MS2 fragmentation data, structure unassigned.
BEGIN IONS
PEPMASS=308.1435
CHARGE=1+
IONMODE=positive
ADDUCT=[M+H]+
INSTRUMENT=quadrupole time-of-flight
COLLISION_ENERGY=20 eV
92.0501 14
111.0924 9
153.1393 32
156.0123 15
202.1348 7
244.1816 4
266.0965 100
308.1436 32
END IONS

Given [M+H]+, one obtains M = 308.1435 - 1.0073 = 307.1362 Da.
Neutral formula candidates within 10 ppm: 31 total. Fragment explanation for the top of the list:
C15H21N3O2S +2.5 ppm, 100%
C10H22ClN7S +5.3 ppm, 86%
C15H18FN3O3 +9.8 ppm, 89%
C15H21N3O2S was retained as the molecular formula: +2.5 ppm, RDBE 7, best fragment agreement.
Fragment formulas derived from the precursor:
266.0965 C12H16N3O2S+, loss of propene (C3H6)
156.0123 C6H6NO2S+, loss of C9H16N2
153.1393 C9H17N2+, loss of C6H5NO2S
111.0924 C6H11N2+, loss of C9H11NO2S
92.0501 C6H6N+, loss of C9H16N2O2S
Assign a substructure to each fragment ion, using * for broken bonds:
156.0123 *S(=O)(=O)Cc1ccccn1
153.1393 *c1ncc(C(C)C)n1C(C)C
92.0501 *Cc1ccccn1
Final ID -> CC(C)c1cnc(S(=O)(=O)Cc2ccccn2)n1C(C)C | C15H21N3O2S
